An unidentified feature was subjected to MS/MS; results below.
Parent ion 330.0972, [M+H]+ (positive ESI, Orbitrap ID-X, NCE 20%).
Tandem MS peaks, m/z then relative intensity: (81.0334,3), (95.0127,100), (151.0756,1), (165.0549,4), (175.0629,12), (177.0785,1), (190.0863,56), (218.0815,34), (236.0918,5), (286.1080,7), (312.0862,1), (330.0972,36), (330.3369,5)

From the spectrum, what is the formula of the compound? C17H15NO6. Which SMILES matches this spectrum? COc1ccc(-c2cc(COC(=O)c3ccco3)no2)cc1OC.
